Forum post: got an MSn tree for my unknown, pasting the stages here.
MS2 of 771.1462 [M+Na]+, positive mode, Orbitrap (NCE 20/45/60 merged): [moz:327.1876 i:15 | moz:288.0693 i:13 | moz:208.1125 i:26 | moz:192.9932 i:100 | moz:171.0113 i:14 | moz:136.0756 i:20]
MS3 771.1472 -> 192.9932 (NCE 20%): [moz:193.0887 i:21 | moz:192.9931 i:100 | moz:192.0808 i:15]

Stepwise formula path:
C37H36N2NaO9S3+ -(C30H30N2O6S2)-> C7H6NaO3S+
{"formula": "C37H36N2O9S3", "class": "Benzenoids > Benzene and substituted derivatives > Phenylmethylamines", "name": "Brillant blue", "smiles": "CCN(Cc1cccc(S(=O)(=O)[O-])c1)c1ccc(C(=C2C=CC(=[N+](CC)Cc3cccc(S(=O)(=O)O)c3)C=C2)c2ccccc2S(=O)(=O)O)cc1"}
